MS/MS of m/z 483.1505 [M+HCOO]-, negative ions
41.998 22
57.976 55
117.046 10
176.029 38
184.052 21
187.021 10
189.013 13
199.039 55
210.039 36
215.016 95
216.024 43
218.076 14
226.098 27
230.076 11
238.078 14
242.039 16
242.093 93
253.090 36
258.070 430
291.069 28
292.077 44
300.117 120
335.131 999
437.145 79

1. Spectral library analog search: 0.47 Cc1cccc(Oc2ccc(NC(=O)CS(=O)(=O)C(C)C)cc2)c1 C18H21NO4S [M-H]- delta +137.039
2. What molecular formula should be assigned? C23H23FN4O2S
3. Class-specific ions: 41.998 = cyanate
4. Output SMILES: CCC(SC1=Nc2ccccc2C2=NC(C(C)C)C(=O)N12)C(=O)Nc1ccc(F)cc1
5. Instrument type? Orbitrap ID-X, MSn scans merged into one pseudo-MS2
6. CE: NCE 15/20/40/60 merged
